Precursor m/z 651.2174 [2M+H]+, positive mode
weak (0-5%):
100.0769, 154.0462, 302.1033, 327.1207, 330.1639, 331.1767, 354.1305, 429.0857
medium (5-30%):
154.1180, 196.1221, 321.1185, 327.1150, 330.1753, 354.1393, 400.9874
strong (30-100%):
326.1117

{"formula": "C15H14F3N3O2", "groups": "amide, alcohol, benzene ring, pyrrolidine, pyrazole, trifluoromethyl", "smiles": "O=C(c1cnn(-c2ccccc2)c1)N1CCC(O)(C(F)(F)F)C1", "name": "1-(1-phenyl-1H-pyrazole-4-carbonyl)-3-(trifluoromethyl)pyrrolidin-3-ol", "instrument": "Bruker timsTOF Pro 2", "collision_energy": "20/40/60 eV combined", "ccs": "232.9"}
